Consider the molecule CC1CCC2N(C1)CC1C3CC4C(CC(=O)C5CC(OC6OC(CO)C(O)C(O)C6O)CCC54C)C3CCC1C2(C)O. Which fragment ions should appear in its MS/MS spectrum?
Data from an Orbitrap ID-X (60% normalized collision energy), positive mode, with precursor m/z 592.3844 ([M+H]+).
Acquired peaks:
strong, above 30% of base peak: 574.3732; 138.1271
medium, 5-30%: 412.3207
weak, below 5%: 98.0958; 96.0802; 112.1114; 394.3096
